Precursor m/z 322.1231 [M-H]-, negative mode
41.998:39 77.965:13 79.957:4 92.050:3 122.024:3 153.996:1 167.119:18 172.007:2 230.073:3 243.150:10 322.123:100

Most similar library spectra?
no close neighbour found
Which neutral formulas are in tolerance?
C15H21N3O3S (0.0 ppm), C13H23F2N3S2 (+0.7 ppm), C18H17F4N (+2.1 ppm), C12H19F2N3O5 (+3.4 ppm), C10H21F4N3O2S (+4.1 ppm); 18 CHNOPSFCl formulas within 5 ppm
Candidate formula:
C15H21N3O3S
What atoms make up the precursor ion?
C15H20N3O3S-
Can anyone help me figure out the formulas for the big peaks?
167.119 C9H15N2O-; 77.965 NO2S-; 41.998 CNO-
In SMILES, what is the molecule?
O=C(NS(=O)(=O)Cc1ccccn1)C1CC1C1CCNCC1
MS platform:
Orbitrap ID-X, MSn scans merged into one pseudo-MS2
Collision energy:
stepped or merged NCE 20/40/45/60
